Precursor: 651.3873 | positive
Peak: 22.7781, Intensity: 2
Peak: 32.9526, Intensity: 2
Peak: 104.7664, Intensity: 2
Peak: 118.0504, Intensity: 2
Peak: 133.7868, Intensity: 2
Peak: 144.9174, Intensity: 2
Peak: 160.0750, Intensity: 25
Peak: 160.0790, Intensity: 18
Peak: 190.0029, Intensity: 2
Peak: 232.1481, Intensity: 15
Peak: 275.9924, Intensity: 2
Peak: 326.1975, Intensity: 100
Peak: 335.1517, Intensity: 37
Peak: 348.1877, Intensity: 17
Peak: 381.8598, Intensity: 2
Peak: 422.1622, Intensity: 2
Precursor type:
[2M+H]+
neutral_monoisotopic_mass:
325.1903
Molecular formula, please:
C18H23N5O
Peak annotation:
326.1975 C18H24N5O+; 160.0750 C10H10NO+
Which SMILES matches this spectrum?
N(C)(Cc1nnc(C2CC2)n1C)C(=O)c1ccc(C2CC2)nc1C
Instrument:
Bruker timsTOF Pro 2
CE:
20/40/60 eV combined
CCS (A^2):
254.6
